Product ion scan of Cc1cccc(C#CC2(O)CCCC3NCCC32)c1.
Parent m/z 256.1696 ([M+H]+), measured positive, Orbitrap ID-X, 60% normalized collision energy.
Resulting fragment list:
[222.128,39] <C16H16N+>
[208.112,100] <C15H14N+>
[170.096,37] <C12H12N+>
[155.085,89] <C12H11+>
[153.070,39] <C12H9+>
[132.081,41] <C9H10N+>
[129.070,72] <C10H9+>
[105.070,91] <C8H9+>
